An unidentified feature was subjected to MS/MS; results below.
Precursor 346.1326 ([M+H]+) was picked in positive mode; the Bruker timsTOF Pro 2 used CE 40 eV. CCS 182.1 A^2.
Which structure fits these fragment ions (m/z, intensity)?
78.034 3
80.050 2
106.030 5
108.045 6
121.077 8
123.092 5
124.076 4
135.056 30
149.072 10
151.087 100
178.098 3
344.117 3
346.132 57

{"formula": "C18H20ClN3O2", "smiles": "C1COC(c2ccc(Cl)cc2)CN1C(=O)c1ccc(N(C)C)nc1"}
